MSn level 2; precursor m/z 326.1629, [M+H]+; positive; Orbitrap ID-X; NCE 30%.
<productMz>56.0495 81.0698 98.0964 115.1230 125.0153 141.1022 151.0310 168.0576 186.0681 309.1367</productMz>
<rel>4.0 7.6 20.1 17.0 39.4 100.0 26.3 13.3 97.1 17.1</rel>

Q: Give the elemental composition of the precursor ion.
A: C16H25ClN3O2+
Q: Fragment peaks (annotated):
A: 186.0681 C9H13ClNO+, 141.1022 C7H13N2O+, 125.0153 C7H6Cl+
Q: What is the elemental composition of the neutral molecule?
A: C16H24ClN3O2
Q: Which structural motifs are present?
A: alcohol; primary amine; urea; benzene ring; aryl chloride
Q: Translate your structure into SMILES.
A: c1cc(C(CO)CNC(=O)NCC2CCCC2N)ccc1Cl
